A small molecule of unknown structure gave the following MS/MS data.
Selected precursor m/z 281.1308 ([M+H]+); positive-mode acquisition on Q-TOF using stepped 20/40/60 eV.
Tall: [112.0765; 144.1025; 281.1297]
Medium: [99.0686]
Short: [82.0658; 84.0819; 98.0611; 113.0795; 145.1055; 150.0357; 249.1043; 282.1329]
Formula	C14H17FN2O3
Smiles	N1(Cc2nc3ccc(F)cc3o2)CCOC(COC)C1
